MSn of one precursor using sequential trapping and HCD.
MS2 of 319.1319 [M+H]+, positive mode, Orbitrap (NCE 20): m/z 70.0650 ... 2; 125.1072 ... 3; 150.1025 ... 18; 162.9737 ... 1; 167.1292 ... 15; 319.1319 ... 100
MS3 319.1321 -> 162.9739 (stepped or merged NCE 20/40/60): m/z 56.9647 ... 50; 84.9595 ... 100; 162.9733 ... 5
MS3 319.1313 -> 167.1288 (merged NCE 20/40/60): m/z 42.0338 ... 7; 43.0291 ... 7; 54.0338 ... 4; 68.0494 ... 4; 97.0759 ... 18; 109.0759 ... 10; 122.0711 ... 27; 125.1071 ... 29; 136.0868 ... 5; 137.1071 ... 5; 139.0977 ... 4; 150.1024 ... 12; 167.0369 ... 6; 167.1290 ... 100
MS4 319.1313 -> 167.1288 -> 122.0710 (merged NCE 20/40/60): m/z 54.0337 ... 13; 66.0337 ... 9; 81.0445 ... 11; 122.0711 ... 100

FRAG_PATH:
C16H20ClN4O+ -(C8H5ClO)-> C8H15N4+ -(C2H7N)-> C6H8N3+
Formula	C16H19ClN4O
Smiles	c1(C)c(C=NNC(=O)Cc2ccc(Cl)cc2)c(C)nn1CC
